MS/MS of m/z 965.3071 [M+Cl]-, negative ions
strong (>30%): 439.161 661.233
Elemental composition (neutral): C42H58O23. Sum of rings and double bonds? 14. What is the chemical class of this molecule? Organic oxygen compounds / Organooxygen compounds. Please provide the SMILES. CC(=O)OCC1OC(OC(CC(=O)OCc2ccc(OC3OC(CO)C(O)C(O)C3O)cc2)(CC(C)C)C(=O)OCc2ccc(OC3OC(CO)C(O)C(O)C3O)cc2)C(O)C(O)C1O. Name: Gymnoside III. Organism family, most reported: Orchidaceae. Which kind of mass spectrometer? Orbitrap ID-X. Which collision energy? NCE 20%.
